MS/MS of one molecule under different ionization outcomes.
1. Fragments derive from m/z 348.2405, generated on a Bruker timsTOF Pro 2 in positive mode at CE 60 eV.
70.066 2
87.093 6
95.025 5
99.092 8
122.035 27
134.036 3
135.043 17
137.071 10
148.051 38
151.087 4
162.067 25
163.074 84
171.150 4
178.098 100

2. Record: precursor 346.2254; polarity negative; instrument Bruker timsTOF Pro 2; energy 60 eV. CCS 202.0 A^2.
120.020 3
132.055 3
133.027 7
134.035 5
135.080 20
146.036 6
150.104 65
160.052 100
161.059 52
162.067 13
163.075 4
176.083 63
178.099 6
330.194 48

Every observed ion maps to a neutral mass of 347.2332 from 348.2405 as [M+H]+; 347.2327 from 346.2254 as [M-H]-.
What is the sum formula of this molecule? C18H29N5O2
Fragment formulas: from the [M+H]+ precursor, 178.098 C9H12N3O+, 162.067 C8H8N3O+, 148.051 C7H6N3O+, 137.071 C7H9N2O+, 122.035 C5H4N3O+
Q: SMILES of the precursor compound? c1nc(C(C)(C)C)ncc1NC(=O)N1CCN(C2CCOCC2)CC1
Molecule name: N-(2-tert-butylpyrimidin-5-yl)-4-(oxan-4-yl)piperazine-1-carboxamide
